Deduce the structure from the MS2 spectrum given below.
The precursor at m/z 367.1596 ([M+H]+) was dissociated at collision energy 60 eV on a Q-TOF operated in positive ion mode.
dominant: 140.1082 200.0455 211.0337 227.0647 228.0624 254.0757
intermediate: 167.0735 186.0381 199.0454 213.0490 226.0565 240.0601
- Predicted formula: C20H22N4OS
- Propose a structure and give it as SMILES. CC(C)C(=O)N1CCN(c2ncnc3sc(-c4ccccc4)cc23)CC1
